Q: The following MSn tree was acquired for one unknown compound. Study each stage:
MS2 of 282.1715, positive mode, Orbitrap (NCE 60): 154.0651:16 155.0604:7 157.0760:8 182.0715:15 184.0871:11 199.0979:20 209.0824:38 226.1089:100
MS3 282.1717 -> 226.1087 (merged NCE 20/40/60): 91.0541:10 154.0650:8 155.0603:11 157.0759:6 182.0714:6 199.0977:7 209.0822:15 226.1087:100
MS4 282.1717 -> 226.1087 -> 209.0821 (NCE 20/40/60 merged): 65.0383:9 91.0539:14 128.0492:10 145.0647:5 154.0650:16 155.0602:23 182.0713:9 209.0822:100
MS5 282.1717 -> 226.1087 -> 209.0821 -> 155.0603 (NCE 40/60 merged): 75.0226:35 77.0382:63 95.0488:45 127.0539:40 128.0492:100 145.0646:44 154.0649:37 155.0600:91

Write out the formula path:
C16H20N5+ -(C4H8)-> C12H12N5+ -(H3N)-> C12H9N4+ -(C2H2N2)-> C10H7N2+
- Ionized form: [M+H]+
- Empirical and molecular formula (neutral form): C16H19N5
- Candidate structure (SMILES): Cc1ccc(-c2nn(C(C)(C)C)c3ncnc(N)c23)cc1
